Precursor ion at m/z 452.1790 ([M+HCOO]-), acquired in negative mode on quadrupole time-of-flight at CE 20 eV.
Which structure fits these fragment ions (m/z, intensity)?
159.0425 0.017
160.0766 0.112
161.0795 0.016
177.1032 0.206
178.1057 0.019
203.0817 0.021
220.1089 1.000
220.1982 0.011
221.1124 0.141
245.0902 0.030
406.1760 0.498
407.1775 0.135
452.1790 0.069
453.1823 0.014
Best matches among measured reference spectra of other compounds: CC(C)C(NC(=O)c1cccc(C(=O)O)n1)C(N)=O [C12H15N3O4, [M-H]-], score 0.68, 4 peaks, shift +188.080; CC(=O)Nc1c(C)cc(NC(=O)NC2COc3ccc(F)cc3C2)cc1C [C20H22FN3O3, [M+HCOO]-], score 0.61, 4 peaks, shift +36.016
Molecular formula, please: C21H24F3N3O2
Which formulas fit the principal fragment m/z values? 406.1760 C21H23F3N3O2-, 245.0902 C11H12F3N2O-, 220.1089 C11H14N3O2-, 177.1032 C10H13N2O-, 160.0766 C10H10NO-
Resolved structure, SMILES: CNC(=O)C(Cc1ccccc1)NC(=O)NC(C)Cc1ccc(C(F)(F)F)cc1
Name: N-methyl-3-phenyl-2-[({1-[4-(trifluoromethyl)phenyl]propan-2-yl}carbamoyl)amino]propanamide
